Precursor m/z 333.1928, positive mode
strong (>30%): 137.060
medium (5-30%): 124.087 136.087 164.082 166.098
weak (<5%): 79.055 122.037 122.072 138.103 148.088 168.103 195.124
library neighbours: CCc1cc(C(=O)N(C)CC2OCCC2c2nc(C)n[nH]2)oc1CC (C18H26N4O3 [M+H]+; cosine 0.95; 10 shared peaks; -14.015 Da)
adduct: [M+H]+
formula: C17H24N4O3
smiles: CCc1cc(C)c(C(=O)N(C)CC2OCCC2c2nc(C)n[nH]2)o1
instrument: Bruker timsTOF Pro 2
collision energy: 40 eV
ccs: 182.1
